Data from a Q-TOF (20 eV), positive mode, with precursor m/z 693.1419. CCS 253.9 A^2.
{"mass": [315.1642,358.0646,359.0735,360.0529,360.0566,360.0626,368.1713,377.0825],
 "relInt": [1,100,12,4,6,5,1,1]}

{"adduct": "[2M+Na]+", "formula": "C15H17N3O2S2", "rdbe": "9"}
